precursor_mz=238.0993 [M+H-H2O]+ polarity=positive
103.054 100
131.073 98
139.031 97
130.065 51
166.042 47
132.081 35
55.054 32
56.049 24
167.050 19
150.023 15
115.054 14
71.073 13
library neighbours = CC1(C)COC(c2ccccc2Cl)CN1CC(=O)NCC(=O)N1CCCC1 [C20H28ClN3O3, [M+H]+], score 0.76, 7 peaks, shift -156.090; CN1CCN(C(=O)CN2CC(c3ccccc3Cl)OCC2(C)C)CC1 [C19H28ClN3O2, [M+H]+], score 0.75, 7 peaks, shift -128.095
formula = C13H18ClNO2
class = Organooxygen compounds / Carbonyl compounds
name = hydroxybupropion
smiles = CC(NC(C)(C)CO)C(=O)c1cccc(Cl)c1
instrument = Orbitrap ID-X
collision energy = NCE 60
